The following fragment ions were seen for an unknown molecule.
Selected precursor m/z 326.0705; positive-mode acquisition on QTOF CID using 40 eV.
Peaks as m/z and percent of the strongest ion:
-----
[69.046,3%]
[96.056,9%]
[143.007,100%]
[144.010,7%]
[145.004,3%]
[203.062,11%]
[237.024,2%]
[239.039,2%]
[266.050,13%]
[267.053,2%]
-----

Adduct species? [M+H]+
What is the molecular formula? C14H13ClFN3O3
Structural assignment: COC(=O)Cn1cc(NC(=O)Cc2ccc(F)cc2Cl)cn1
